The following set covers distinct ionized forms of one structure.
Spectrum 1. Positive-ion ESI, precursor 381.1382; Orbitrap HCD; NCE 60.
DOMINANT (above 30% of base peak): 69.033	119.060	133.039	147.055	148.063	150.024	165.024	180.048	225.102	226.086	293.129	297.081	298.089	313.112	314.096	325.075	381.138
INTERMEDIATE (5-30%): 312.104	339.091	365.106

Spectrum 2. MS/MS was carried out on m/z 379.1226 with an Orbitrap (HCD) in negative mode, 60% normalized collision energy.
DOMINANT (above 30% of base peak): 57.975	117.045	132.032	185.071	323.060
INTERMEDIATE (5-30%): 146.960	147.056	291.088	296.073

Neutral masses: 380.1309 from 381.1382 as [M+H]+; 380.1299 from 379.1226 as [M-H]-.
Best-fit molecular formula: C20H20N4O2S. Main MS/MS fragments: from the [M-H]- precursor, 323.060 C16H11N4O2S-. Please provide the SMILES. COc1ccc(N(C)c2nnc(-c3ccc(NC(=O)C4CC4)cc3)s2)cc1.
